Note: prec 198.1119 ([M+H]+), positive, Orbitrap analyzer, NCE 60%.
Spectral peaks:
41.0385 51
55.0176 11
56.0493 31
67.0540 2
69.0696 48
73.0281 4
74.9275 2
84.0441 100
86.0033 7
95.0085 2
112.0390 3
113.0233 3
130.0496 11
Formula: C10H15NO3
Smiles: O=C(O)C1CC(=O)N(C2CCCC2)C1
